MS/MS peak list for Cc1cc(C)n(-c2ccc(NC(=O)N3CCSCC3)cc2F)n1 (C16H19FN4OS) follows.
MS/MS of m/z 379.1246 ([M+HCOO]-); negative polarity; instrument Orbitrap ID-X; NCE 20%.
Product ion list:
[102.0378;33 (C4H8NS-), 204.0936;22 (C11H11FN3-), 273.1152;6 (C14H14FN4O-), 333.1187;100 (C16H18FN4OS-)]
